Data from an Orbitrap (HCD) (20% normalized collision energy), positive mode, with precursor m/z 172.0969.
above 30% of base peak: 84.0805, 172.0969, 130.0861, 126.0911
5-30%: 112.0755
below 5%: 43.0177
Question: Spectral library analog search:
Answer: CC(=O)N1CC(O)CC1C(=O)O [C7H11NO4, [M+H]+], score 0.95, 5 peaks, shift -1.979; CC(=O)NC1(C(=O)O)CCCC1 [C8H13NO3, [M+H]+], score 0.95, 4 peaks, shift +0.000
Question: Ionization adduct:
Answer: [M+H]+
Question: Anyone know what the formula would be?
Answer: C8H13NO3
Question: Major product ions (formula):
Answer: 130.0861 C6H12NO2+, 126.0911 C7H12NO+, 112.0755 C6H10NO+, 84.0805 C5H10N+
Question: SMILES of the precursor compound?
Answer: CC(=O)N1CCC(C)(C(=O)O)C1
